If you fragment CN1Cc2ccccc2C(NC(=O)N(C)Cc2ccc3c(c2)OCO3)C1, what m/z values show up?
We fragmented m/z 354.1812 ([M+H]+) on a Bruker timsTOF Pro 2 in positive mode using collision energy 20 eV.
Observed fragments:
- Dominant, > 30 %: 135.0448, 146.0972, 189.1028, 354.1818
- Intermediate, 5–30 %: 166.0869
- Minor, ≤ 5 %: 144.0814, 218.1289, 297.1606
Collision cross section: 180.3
